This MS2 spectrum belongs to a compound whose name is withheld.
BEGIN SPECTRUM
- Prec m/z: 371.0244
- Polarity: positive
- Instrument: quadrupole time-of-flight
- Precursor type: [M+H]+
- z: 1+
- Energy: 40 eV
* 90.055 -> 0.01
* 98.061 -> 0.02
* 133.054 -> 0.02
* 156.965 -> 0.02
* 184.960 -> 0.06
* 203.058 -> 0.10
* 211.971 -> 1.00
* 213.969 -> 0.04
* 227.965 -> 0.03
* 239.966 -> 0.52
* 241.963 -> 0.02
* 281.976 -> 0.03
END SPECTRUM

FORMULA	C14H15BrN2O5
GROUPS	carboxylic acid; amide; lactam; benzene ring; aryl bromide
SMILES	CN(CC(=O)O)C(=O)CCN1C(=O)COc2cc(Br)ccc21
